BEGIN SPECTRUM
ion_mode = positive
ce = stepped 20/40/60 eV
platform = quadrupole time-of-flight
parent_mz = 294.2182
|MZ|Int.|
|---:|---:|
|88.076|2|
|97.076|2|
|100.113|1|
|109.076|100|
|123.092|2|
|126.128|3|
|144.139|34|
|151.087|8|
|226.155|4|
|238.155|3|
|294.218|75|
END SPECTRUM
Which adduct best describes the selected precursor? [M+H]+. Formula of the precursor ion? C16H28N3O2+. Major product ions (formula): 151.087 C8H11N2O+, 144.139 C8H18NO+, 109.076 C6H9N2+. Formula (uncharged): C16H27N3O2. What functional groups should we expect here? amide, pyrazole. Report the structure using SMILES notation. Cc1c(CCC(=O)N2CCCOC(C(C)C)C2)cnn1C.
